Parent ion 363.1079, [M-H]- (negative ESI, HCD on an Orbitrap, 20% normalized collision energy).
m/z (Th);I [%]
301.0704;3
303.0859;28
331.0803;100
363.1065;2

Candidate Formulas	C16H22F2O5S (-1.2 ppm), C11H23ClF2N4O3S (+1.2 ppm), C10H23F2N4O4PS (+1.7 ppm), C18H20O8 (-1.8 ppm), C11H17FN6O7 (+2.5 ppm); 61 CHNOPSFCl formulas within 5 ppm
Formula	C18H20O8
Fragments	331.0803 C17H15O7-, 303.0859 C16H15O6-
Neutral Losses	CH4O (methanol) to 331.0803
Class	Indanones
Smiles	COC(=O)C1(O)c2cccc(O)c2C(=O)C12CC(CC(=O)OC)OC2C
